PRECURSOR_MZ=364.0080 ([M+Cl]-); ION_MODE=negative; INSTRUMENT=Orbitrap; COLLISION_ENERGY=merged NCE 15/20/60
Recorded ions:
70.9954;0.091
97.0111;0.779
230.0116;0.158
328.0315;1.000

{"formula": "C16H12ClN3OS", "rdbe": "12", "smiles": "N(C(=O)c1sccc1C)c1cnc(-c2ccc(Cl)cc2)nc1"}
